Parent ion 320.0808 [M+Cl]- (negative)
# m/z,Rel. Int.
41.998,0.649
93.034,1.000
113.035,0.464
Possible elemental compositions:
C15H15N3O3 (+0.2 ppm), C7H17ClFN7O2 (-0.8 ppm), C10H16ClN7O (+3.2 ppm), C9H16N7O2P (+3.8 ppm), C10H15F4N3O2 (+4.8 ppm); 14 CHNOPSFCl formulas within 5 ppm
State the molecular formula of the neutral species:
C15H15N3O3
Parent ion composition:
C15H15ClN3O3-
Precursor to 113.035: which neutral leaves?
C11H10ClNO
Degree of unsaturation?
10
Proposed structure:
CNC(=O)CNC(=O)c1ccnc(Oc2ccccc2)c1
MS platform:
Orbitrap ID-X
Collision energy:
NCE 60
